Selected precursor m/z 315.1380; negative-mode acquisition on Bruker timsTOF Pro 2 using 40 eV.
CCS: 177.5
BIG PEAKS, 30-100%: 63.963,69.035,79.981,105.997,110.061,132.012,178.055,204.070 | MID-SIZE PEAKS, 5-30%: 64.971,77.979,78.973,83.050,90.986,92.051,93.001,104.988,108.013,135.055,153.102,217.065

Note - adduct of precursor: [M-H]-. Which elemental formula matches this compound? C14H24N2O4S. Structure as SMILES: Cc1noc(C)c1CC(C)NS(=O)(=O)CCOCC1CC1.
